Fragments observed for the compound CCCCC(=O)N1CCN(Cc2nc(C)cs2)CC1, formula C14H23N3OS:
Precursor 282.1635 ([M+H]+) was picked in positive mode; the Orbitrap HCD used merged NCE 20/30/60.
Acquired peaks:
#1 44.0493 0.04 C2H6N+
#2 56.0492 0.12 C3H6N+
#3 57.0696 0.21 C4H9+
#4 70.0648 0.14 C4H8N+
#5 82.0648 0.04 C5H8N+
#6 85.0645 0.06 C5H9O+
#7 99.0914 0.89 C5H11N2+
#8 112.0213 0.18 C5H6NS+
#9 128.1068 0.06 C7H14NO+
#10 183.1491 1.00 C10H19N2O+
#11 198.1059 0.67 C9H16N3S+
#12 282.1635 0.54 C14H24N3OS+
